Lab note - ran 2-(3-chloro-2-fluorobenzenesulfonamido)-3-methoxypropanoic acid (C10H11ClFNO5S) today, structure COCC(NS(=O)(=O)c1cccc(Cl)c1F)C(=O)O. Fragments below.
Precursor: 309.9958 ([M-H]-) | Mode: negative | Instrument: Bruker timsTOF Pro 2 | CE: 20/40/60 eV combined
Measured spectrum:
strong (>30%): 128.991 [C6H3ClF-] 192.953 [C6H3ClFO2S-] 213.974 [C8H5ClNO2S-]
medium (5-30%): 150.011 177.997 207.964 [C6H4ClFNO2S-] 233.980 [C8H6ClFNO2S-] 261.995 [C9H9ClNO4S-] 309.997 [C10H10ClFNO5S-]
weak (<5%): 77.965 [NO2S-] 114.034 187.957 [C6H3ClNO2S-]
